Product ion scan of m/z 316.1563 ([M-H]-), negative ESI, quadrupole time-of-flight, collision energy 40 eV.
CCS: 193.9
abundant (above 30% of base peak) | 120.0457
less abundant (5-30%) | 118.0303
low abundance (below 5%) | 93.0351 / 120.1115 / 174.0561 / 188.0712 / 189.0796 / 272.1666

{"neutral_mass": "317.1627", "candidate_formulas": "C18H23NO4 (+2.7 ppm), C8H21F2N7O4 (+4.0 ppm), C8H22ClF2N9 (-6.0 ppm); 25 CHNOPSFCl formulas within 10 ppm", "formula": "C18H23NO4", "fragments": "120.0457 C7H6NO-, 118.0303 C7H4NO-", "smiles": "O=C(O)C1(C(=O)NCc2ccc(OC3CCCCC3)cc2)CC1"}
